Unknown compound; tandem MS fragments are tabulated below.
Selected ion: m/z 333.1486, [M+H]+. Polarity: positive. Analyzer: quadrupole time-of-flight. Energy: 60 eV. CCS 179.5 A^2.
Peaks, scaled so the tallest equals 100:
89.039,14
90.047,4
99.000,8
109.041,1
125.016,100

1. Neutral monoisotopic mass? 332.1404
2. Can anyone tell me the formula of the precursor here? C17H22ClN4O+
3. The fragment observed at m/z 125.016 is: C7H6Cl+
4. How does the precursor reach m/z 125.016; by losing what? C10H16N4O
5. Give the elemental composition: C17H21ClN4O
6. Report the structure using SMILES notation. c1cnn(C)c1C(=O)NC1CCN(Cc2ccc(Cl)cc2)CC1
7. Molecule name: N-{1-[(4-chlorophenyl)methyl]piperidin-4-yl}-1-methyl-1H-pyrazole-5-carboxamide
